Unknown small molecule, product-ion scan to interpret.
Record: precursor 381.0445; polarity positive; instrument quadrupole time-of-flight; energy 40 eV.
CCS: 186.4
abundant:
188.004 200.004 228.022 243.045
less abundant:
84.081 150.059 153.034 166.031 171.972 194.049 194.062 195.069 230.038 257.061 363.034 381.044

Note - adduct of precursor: [M+H]+
Exact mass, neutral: 380.0364
Deduce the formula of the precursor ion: C14H19Cl2N2O4S+
Neutral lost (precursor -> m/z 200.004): C5H11NO4S
MolecularFormula: C14H18Cl2N2O4S
What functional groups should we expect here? carboxylic acid; tertiary amine; aniline nitrogen; benzene ring; piperazine; aryl chloride
Enter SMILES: O=C(O)CS(=O)(=O)CCN1CCN(c2ccc(Cl)cc2Cl)CC1
